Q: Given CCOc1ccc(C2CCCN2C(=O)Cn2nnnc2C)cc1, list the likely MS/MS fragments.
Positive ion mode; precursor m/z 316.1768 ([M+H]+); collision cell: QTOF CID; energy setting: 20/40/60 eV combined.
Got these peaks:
strong (>30%): 70.0650 107.0493 147.0808 175.1120 232.1334 316.1770
medium (5-30%): 77.0385 91.0542 105.0699 119.0857 132.0572 133.0647 135.0806 145.0649 150.0916 273.1599
CCS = 181.1
